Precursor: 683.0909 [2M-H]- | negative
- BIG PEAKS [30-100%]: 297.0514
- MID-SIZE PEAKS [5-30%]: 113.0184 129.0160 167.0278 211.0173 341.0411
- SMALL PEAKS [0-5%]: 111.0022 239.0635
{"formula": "C14H12F2N2O4S", "precursor_ion": "C28H23F4N4O8S2-", "fragments": "297.0514 C13H11F2N2O2S-, 113.0184 C4H5N2S-", "smiles": "CC(Oc1ccc(F)c(F)c1)C(=O)NCc1nc(C(=O)O)cs1", "instrument": "Bruker timsTOF Pro 2", "collision_energy": "40 eV", "ccs": "243.1"}
